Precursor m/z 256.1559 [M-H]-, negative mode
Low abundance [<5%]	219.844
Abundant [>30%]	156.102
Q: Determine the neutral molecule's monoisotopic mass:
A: 257.1627
Q: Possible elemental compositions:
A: C13H23NO4 (+1.8 ppm), C14H19N5 (-3.4 ppm)
Q: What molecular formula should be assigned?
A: C13H23NO4
Q: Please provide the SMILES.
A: CC(C(=O)O)C1CCN(C(=O)OC(C)(C)C)CC1
Q: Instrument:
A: Orbitrap ID-X
Q: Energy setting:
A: NCE 45
